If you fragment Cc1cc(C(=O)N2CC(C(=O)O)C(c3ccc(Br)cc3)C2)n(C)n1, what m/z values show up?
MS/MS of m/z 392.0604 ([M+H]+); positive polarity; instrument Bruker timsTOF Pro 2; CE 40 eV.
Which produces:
97.0765: 37; 123.0558: 999; 128.0624: 371; 130.0781: 71; 144.0575: 67; 234.9757: 43
392.0617: 225
